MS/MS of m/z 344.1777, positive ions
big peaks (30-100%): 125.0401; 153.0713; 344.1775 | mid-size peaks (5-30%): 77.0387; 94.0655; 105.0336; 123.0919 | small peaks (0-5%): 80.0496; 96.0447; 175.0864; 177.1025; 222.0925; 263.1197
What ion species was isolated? [M+H]+. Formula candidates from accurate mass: C14H25F4N3S (-0.3 ppm), C10H24F2N7O2P (+2.1 ppm), C19H22FN3O2 (+2.4 ppm), C22H21N3O (+5.7 ppm), C12H27F2N5S2 (+8.2 ppm); 44 CHNOPSFCl formulas within 10 ppm. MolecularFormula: C19H22FN3O2. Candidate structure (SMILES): c1(F)cc(CNC2CC(=O)N(C)C2c2cccnc2)ccc1OCC. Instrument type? Bruker timsTOF Pro 2. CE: stepped 20/40/60 eV. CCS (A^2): 177.6.
